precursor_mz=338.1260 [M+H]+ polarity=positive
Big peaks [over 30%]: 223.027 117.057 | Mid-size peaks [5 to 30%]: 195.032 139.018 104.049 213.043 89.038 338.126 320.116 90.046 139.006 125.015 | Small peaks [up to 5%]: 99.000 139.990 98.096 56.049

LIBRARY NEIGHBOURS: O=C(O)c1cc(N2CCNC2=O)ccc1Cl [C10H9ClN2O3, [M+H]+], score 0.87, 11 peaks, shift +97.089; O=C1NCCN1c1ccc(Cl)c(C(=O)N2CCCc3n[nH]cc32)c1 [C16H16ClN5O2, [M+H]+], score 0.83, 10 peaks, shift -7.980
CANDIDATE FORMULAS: C13H24Cl2F3NO (+0.1 ppm), C16H20ClN3O3 (-1.8 ppm), C8H22Cl2FN7O2 (-2.6 ppm), C15H17F2N5S (+4.3 ppm), C11H23ClF3N3OS (-4.5 ppm); 30 CHNOPSFCl formulas within 5 ppm
FORMULA: C16H20ClN3O3
PRECURSOR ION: C16H21ClN3O3+
RDBE: 8
SMILES: CC1CCN(C(=O)c2cc(N3CCNC3=O)ccc2Cl)CC1O
NAME: 1-[4-chloro-3-(3-hydroxy-4-methylpiperidine-1-carbonyl)phenyl]imidazolidin-2-one
INSTRUMENT: Orbitrap ID-X, MSn scans merged into one pseudo-MS2
COLLISION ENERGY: merged NCE 20/30/40/60
